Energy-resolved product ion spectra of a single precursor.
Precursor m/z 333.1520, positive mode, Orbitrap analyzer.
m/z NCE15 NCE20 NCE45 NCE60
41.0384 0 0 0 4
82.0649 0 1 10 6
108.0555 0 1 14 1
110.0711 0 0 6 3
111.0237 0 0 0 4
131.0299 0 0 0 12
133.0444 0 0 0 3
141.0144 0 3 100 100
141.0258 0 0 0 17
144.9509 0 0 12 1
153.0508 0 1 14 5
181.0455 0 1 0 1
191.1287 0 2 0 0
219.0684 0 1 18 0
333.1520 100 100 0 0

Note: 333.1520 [C17H19F2N4O+] is the top peak at low CE, replaced by 141.0144 [C7H3F2O+] once the energy is high.
1. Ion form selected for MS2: [M+H]+
2. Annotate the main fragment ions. 141.0144 C7H3F2O+, 108.0555 C5H6N3+, 82.0649 C5H8N+
3. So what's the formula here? C17H18F2N4O
4. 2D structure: O=C(c1cc(F)cc(F)c1)N1CCC(c2nncn2C2CC2)CC1
